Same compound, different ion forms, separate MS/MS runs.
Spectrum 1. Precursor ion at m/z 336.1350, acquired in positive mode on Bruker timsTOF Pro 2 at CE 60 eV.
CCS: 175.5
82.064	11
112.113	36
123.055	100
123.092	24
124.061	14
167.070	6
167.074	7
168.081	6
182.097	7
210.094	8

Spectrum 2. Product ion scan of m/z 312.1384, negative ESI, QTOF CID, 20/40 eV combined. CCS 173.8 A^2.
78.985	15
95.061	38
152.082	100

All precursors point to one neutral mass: 313.1458 from 336.1350 as [M+Na]+; 313.1457 from 312.1384 as [M-H]-.
Neutral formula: C14H23N3O3S
Major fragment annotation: from the [M-H]- precursor, 152.082 C7H10N3O-, 95.061 C5H7N2-, 78.985 CH3O2S-
Structure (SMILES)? c1c(CC)n[nH]c1C(=O)N(C)C1CCCCC1S(C)(=O)=O
